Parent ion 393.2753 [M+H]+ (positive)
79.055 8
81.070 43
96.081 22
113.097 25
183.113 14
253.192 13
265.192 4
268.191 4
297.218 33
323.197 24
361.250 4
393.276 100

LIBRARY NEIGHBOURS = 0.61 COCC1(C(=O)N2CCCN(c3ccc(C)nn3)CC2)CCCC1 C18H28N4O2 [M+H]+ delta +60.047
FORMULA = C22H36N2O4
SMILES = COC(C(=O)N1CCOC2(CCN(C(=O)C(C)C3CC3)CC2)C1)C1CCCC1
INSTRUMENT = Bruker timsTOF Pro 2
COLLISION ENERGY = stepped 20/40/60 eV
CCS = 201.3
